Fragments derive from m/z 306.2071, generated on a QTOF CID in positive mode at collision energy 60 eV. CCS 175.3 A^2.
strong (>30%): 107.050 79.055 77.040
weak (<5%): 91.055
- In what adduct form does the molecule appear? [M+H]+
- Based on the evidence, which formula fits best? C18H27NO3
- Substructures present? alcohol; secondary amine; benzene ring
- Structure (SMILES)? OC1(CNCc2ccccc2OC2CCCC2)CCOCC1
